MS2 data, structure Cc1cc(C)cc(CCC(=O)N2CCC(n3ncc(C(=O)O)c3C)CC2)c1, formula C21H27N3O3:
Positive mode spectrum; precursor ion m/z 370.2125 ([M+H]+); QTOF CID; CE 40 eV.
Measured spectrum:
• 119.0862 — 100,
• 133.1020 — 88,
• 84.0812 — 84,
• 210.1241 — 44,
• 131.0865 — 6,
• 109.0413 — 3,
• 105.0706 — 3,
• 91.0538 — 3,
• 161.0963 — 3
